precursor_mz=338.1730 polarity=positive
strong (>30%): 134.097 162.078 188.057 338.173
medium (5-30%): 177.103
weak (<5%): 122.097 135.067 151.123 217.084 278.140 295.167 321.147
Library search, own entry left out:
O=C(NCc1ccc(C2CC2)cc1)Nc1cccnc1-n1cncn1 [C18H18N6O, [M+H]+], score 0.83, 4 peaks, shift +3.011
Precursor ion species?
[M+H]+
What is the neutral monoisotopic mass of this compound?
337.1651
MolecularFormula:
C17H19N7O
Q: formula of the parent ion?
C17H20N7O+
Interpreted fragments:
188.057 C8H6N5O+; 162.078 C7H8N5+; 134.097 C9H12N+
2D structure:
C(=O)(NCc1cccc(N(C)C)c1)Nc1cnn(-c2ncccn2)c1
Instrument:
Bruker timsTOF Pro 2
CE:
20 eV
CCS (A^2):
178.6
